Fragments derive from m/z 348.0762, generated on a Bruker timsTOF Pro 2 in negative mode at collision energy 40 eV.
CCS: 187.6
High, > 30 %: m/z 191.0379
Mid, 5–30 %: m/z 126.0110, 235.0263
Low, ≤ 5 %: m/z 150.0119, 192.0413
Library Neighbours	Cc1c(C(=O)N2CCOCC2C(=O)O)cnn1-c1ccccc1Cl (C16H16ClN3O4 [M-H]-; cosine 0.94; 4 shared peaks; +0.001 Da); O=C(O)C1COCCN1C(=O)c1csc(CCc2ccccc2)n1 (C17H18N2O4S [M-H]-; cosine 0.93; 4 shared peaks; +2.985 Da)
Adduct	[M-H]-
Formula	C16H16ClN3O4
Fragments	191.0379 C10H8ClN2-
Smiles	Cc1c(C(=O)N2CCOCC2C(=O)O)cnn1-c1cccc(Cl)c1
